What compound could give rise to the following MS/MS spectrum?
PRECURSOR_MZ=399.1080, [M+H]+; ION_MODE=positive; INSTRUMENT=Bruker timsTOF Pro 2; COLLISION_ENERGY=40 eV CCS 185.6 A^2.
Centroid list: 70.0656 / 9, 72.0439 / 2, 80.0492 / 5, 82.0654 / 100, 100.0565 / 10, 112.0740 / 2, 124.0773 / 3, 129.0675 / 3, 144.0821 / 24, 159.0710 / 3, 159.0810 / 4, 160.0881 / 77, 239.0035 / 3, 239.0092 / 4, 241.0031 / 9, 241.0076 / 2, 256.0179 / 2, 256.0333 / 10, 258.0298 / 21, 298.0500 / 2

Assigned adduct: [M+H]+. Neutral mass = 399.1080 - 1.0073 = 398.1007 Da.
Elemental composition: C18H24BrFN2O2, +0.5 ppm, RDBE 7.
Formulas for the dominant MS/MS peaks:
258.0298 C11H14BrFN+, loss of C7H11NO2
256.0333 C11H15BrNO+, loss of C7H10FNO
160.0881 C11H12O+, loss of C7H13BrFN2O
144.0821 C7H11FNO+, loss of C11H14BrNO
82.0654 C5H8N+, loss of C13H17BrFNO2
Candidate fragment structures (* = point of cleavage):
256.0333 *N1CCCC1c1cc(Br)ccc1OC
144.0821 *C(=O)CC1CCNCC1F
82.0654 *C1CCNCC1*
The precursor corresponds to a C18H24BrFN2O2 species with structure COc1ccc(Br)cc1C1CCCN1C(=O)CC1CCNCC1F.
